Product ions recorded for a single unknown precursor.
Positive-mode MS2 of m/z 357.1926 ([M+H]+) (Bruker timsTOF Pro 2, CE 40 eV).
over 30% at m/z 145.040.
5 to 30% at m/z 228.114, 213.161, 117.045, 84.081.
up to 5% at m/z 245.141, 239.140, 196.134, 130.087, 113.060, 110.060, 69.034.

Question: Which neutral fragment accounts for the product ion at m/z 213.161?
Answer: C8H4N2O
Question: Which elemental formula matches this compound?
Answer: C19H24N4O3
Question: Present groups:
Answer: amide, pyridine, pyrrolidine
Question: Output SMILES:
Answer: CC1(NC(=O)CC2CCOC2)CCN(C(=O)c2cc3cccnc3[nH]2)C1
